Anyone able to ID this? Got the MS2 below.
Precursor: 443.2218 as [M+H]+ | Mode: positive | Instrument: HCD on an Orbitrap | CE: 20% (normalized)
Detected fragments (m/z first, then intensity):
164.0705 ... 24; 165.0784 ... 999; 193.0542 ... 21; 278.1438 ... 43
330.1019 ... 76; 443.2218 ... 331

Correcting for [M+H]+, the parent compound comes out at 443.2218 - 1.0073 = 442.2145 Da.
Formula: C22H30N6O2S, -1.3 ppm, RDBE 11 (one of 70 candidates at 5 ppm).
Diagnostic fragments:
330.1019 C15H16N5O2S+, loss of C7H15N
278.1438 C13H20N5S+, loss of C9H11NO2
165.0784 C9H11NO2+, loss of C13H20N5S
Bond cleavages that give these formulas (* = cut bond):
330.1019 *n1c(Sc2cc3c(cc2N(C)C)OCO3)nc2c(N)nccc21
278.1438 *Sc1nc2c(N)nccc2n1CCNCC(C)(C)C
165.0784 *c1cc2c(cc1N(C)C)OCO2
Conclusion: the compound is CN(C)c1cc2c(cc1Sc1nc3c(N)nccc3n1CCNCC(C)(C)C)OCO2, formula C22H30N6O2S.
Is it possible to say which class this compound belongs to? Organosulfur compounds > Thioethers > Aryl thioethers
